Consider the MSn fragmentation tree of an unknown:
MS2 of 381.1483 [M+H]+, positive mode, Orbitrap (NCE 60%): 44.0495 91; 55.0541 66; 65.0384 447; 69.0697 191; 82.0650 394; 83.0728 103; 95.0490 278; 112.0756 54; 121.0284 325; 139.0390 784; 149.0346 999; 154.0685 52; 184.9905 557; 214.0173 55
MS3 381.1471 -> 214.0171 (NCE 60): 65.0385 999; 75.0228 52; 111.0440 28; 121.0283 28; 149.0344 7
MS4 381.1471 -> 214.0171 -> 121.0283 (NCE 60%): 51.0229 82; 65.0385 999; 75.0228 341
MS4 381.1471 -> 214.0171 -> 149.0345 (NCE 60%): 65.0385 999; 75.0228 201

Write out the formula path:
C18H25N2O5S+ -(C10H17NO)-> C8H8NO4S+ -(CH3NO2S)-> C7H5O2+
Question: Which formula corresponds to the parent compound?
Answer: C18H24N2O5S
Question: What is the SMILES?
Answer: C=CCC(C)NC(=O)C1CCN(S(=O)(=O)c2ccc(C(=O)O)cc2)CC1
